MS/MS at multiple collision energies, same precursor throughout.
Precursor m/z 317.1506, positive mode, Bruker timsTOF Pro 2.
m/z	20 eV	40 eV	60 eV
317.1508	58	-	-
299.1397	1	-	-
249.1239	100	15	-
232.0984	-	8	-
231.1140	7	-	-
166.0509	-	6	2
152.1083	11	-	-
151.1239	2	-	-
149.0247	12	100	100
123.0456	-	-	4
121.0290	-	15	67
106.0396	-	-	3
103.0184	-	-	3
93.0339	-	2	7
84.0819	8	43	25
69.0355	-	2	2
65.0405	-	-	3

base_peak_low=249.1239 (C13H17N2O3+); base_peak_high=149.0247 (C8H5O3+)
ADDUCT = [M+H]+
FORMULA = C17H20N2O4
SMILES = O=C(O)c1ccc(C(=O)NC2CCN(C(=O)C3CC3)CC2)cc1
